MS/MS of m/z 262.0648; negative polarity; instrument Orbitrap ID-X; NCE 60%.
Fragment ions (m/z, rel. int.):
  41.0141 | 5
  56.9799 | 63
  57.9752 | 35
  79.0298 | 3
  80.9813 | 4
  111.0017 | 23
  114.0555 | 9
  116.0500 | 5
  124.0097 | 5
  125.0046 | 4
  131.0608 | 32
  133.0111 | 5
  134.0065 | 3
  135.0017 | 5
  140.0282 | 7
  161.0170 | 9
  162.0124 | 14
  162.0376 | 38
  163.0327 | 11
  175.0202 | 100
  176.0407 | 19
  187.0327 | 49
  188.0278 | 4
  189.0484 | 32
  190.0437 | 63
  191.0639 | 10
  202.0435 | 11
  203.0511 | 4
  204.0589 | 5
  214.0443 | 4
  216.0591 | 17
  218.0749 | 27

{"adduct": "[M-H]-", "formula": "C12H13N3O2S", "smiles": "O=C(O)CNc1ncnc2sc3c(c12)CCCC3"}
